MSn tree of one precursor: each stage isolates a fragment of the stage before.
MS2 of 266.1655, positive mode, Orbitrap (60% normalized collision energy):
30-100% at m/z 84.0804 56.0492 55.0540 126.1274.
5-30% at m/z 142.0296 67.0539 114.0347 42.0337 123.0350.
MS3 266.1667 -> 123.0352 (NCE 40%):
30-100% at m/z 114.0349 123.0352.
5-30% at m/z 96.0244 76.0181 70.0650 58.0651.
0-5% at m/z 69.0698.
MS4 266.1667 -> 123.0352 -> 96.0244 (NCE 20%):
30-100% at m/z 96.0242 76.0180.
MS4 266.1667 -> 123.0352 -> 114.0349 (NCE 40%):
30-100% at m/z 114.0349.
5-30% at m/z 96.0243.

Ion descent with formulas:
C14H21FN3O+ -(C8H17NO)-> C6H4FN2+ -(CHN)-> C5H3FN+
{"adduct": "[M+H]+", "formula": "C14H20FN3O", "smiles": "CC(C)N1CCC(NC(=O)c2ccc(F)cn2)CC1"}
